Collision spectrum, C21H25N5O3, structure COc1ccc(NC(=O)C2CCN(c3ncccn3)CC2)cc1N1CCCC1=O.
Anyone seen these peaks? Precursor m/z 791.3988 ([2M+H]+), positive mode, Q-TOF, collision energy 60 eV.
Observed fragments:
[190.0980:100], [396.2024:31], [162.1026:20], [207.1130:10], [108.0555:4], [207.1176:3]
